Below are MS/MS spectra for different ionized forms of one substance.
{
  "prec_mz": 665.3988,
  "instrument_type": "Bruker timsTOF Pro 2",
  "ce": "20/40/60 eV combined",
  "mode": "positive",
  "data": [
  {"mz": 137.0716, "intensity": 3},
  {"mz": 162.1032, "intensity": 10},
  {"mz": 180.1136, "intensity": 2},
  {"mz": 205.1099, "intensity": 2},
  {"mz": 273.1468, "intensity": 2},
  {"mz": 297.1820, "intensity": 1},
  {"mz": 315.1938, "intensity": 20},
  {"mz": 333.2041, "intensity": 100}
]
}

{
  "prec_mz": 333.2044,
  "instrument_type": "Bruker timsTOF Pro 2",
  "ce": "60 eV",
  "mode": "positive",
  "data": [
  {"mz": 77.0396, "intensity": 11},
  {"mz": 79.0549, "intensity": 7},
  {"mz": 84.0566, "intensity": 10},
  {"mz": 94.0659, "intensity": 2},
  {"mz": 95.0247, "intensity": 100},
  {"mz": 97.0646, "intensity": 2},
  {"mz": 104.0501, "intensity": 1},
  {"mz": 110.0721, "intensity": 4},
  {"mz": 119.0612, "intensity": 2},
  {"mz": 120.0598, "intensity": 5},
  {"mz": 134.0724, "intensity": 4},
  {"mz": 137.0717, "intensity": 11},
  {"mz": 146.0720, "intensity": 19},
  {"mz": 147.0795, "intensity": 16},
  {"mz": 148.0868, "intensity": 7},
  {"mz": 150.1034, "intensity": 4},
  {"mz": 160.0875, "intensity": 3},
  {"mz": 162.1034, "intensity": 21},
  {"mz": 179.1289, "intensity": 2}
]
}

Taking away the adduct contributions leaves 332.1958 from 665.3988 as [2M+H]+; 332.1971 from 333.2044 as [M+H]+.
{"formula": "C16H24N6O2", "fragments": "from the [M+H]+ precursor, 162.1034 C9H12N3+, 146.0720 C8H8N3+, 137.0717 C7H9N2O+, 95.0247 C4H3N2O+, 77.0396 C6H5+", "smiles": "n1(C)cnnc1C1CC(O)C(CNC(=O)c2ccnn2CCC)C1"}
